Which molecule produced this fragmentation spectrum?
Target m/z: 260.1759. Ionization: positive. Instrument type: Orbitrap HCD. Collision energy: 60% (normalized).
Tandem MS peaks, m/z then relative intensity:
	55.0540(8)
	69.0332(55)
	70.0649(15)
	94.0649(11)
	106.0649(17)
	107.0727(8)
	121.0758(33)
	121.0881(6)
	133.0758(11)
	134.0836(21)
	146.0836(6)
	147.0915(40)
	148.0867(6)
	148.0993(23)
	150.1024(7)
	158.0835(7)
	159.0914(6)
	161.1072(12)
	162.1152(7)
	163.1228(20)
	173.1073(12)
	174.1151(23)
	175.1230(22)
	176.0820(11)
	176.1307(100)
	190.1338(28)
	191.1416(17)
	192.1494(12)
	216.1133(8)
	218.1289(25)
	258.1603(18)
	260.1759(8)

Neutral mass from [M+H]+: 260.1759 - 1.0073 = 259.1686 Da.
The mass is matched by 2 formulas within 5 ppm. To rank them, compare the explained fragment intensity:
C15H21N3O +0.6 ppm, 100%
C12H22FN3O2 -3.8 ppm, 20%
Result: C15H21N3O explains the most MS/MS signal at +0.6 ppm, RDBE 7.
What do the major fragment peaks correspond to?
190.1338 C11H16N3+, loss of C4H6O
176.1307 C11H16N2+, loss of C4H6NO
147.0915 C9H11N2+, loss of C6H11NO
121.0758 C7H9N2+, loss of C8H13NO
69.0332 C4H5O+, loss of C11H17N3
Annotation: Cc1cc(CNC(=O)C2CC2)cc(N2CCCC2)n1, C15H21N3O
Positional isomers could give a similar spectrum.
